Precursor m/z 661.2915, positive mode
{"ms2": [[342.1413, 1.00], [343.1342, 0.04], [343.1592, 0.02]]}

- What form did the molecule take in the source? [2M+Na]+
- Provide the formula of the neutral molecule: C14H20F3N3O2
- Which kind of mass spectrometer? Bruker timsTOF Pro 2
- Energy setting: 20 eV
- Collision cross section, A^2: 254.9
